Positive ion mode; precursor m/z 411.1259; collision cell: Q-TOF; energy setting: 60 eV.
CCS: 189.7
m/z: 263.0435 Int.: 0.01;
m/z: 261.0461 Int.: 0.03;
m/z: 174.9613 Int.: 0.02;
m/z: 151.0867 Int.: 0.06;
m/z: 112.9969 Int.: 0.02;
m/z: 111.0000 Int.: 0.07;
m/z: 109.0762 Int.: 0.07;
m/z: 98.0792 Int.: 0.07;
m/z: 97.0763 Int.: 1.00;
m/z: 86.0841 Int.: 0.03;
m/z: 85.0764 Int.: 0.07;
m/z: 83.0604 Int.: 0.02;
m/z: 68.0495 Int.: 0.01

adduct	[M+H]+
neutral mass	410.1179
formula	C18H23ClN4O3S
name	1-[4-(4-chlorobenzenesulfonyl)piperazin-1-yl]-3-(3,5-dimethyl-1H-pyrazol-1-yl)propan-1-one
smiles	Cc1cc(C)n(CCC(=O)N2CCN(S(=O)(=O)c3ccc(Cl)cc3)CC2)n1
